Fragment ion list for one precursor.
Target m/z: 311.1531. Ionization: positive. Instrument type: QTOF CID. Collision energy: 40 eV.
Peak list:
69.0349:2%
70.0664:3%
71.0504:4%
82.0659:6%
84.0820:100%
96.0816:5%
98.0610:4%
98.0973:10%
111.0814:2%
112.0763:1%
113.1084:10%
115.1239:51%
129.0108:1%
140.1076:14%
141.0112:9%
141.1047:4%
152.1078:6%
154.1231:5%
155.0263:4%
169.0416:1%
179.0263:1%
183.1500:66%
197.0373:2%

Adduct [M+H]+ -> M = 311.1531 - 1.0073 = 310.1458 Da
Of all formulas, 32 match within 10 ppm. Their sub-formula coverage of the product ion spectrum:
C16H23ClN2O2 +3.3 ppm, 99%
C15H23N2O3P +3.9 ppm, 100%
C14H19FN4O3 +5.5 ppm, 100%
While C16H23ClN2O2 and C15H23N2O3P explain an equal share of the peaks, the assignment goes to C16H23ClN2O2 (+3.3 ppm, RDBE 6).
Breaking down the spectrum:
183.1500 C10H19N2O+, loss of C6H5ClO
152.1078 C9H14NO+, loss of C7H10ClNO
141.0112 C7H6ClO+, loss of C9H18N2O
140.1076 C8H14NO+, loss of C8H10ClNO
115.1239 C6H15N2+, loss of C10H9ClO2
113.1084 C6H13N2+, loss of C10H11ClO2
98.0973 C6H12N+, loss of C10H12ClNO2
84.0820 C5H10N+, loss of C11H14ClNO2
82.0659 C5H8N+, loss of C11H16ClNO2
Suggested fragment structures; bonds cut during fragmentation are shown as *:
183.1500 *CCCC(=O)N1CCC(CNC)C1
152.1078 *CCCC(=O)N1CCC(C*)C1
141.0112 *COc1ccccc1Cl
115.1239 *N1CCC(CNC)C1
Verdict: CNCC1CCN(C(=O)CCCOc2ccccc2Cl)C1 (formula C16H23ClN2O2).
